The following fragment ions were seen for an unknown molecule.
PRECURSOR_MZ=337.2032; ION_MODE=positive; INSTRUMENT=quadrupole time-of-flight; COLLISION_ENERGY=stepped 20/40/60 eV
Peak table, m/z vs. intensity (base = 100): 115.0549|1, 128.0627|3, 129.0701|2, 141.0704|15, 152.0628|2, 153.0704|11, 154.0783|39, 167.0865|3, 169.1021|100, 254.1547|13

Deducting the [M+H]+ adduct from the precursor gives 337.2032 - 1.0073 = 336.1959 Da.
Formula: C20H24N4O, +2.7 ppm, RDBE 11 (one of 25 candidates at 10 ppm).
Subformula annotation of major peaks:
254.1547 C17H20NO+, loss of C3H5N3
169.1021 C13H13+, loss of C7H12N4O
154.0783 C12H10+, loss of C8H15N4O
153.0704 C12H9+, loss of C8H16N4O
141.0704 C11H9+, loss of C9H16N4O
Fragment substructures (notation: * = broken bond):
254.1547 *C1COCCN1Cc1c(CC)ccc2ccccc12
169.1021 *Cc1c(CC)ccc2ccccc12
154.0783 *c1c(CC)ccc2ccccc12
153.0704 *c1c(CC)ccc2ccccc12
Hence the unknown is CCc1ccc2ccccc2c1CN1CCOCC1c1ncnn1C, corresponding to C20H24N4O.
